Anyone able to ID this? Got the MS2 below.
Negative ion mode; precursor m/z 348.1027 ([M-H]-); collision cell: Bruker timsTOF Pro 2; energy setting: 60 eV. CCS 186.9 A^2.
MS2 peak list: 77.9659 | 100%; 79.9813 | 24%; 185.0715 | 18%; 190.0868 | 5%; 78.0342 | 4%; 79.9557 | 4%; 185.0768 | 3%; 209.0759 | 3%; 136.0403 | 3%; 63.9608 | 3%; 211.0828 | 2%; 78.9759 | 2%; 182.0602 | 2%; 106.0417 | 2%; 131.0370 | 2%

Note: [M-H]- assumed; M = 348.1027 + 1.0073 = 349.1100 Da.
Accurate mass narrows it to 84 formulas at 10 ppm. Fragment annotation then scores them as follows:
C16H19N3O4S +1.0 ppm, 99%
C15H17FN5O2P -1.2 ppm, 96%
C14H24NO5PS -3.7 ppm, 99%
C10H20N7O3PS +4.0 ppm, 100%
Parsimony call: C16H19N3O4S (+1.0 ppm, RDBE 9) beats C10H20N7O3PS, which covers the fragments equally but needs more heteroatom kinds.
Fragment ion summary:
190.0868 C11H12NO2-, loss of C5H6N2O2S
185.0715 C11H9N2O-, loss of C5H9NO3S
79.9813 H2NO2S-, loss of C16H16N2O2
78.0342 C5H4N-, loss of C11H14N2O4S
77.9659 NO2S-, loss of C16H18N2O2
Formula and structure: C16H19N3O4S; NS(=O)(=O)c1cc(C(=O)N2CCCCCC2c2ccncc2)co1
